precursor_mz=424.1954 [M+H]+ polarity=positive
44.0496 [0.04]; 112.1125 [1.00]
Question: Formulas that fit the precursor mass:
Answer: C20H24F3N5O2 (-0.2 ppm), C15H25ClF3N9 (+1.8 ppm), C25H29NO3S (+3.1 ppm), C16H33Cl2F2N3O3 (+3.4 ppm), C17H25N7O6 (+3.5 ppm); 59 CHNOPSFCl formulas within 5 ppm
Question: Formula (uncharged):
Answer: C20H24F3N5O2
Question: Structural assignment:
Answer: N(C(=O)c1cnn(C)c1C(F)F)c1cc(NC(=O)CN2CCCCC2C)ccc1F
Question: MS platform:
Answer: Orbitrap ID-X
Question: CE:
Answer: NCE 45
